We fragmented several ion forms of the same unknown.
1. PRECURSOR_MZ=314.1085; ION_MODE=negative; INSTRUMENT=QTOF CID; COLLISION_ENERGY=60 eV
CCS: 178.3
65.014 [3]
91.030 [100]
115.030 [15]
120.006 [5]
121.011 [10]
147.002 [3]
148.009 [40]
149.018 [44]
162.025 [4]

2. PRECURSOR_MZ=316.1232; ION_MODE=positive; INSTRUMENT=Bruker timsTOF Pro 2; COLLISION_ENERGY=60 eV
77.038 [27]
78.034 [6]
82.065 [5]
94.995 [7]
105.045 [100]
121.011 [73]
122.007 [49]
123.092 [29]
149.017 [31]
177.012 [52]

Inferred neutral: 315.1158 from 314.1085 as [M-H]-; 315.1159 from 316.1232 as [M+H]+
Top-ranked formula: C15H17N5OS
Identify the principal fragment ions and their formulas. from the [M-H]- precursor, 149.018 C7H5N2S-, 148.009 C7H4N2S-, 147.002 C7H3N2S-, 91.030 C5H3N2-
Compound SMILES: Cc1n[nH]c(C)c1CCNC(=O)c1ccc(-c2cc[nH]n2)s1
Identified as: N-[2-(3,5-dimethyl-1H-pyrazol-4-yl)ethyl]-5-(1H-pyrazol-3-yl)thiophene-2-carboxamide
